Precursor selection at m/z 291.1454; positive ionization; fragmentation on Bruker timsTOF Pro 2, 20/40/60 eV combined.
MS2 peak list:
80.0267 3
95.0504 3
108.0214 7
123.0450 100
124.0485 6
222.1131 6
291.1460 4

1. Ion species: [M+H]+
2. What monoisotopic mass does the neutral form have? 290.1379
3. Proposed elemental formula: C14H18N4O3
4. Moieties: amide; morpholine; furan
5. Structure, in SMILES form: C(C1CN(C(=O)c2ccoc2CC)CCO1)n1ccnn1
6. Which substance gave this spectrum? 4-(2-ethylfuran-3-carbonyl)-2-[(1H-1,2,3-triazol-1-yl)methyl]morpholine
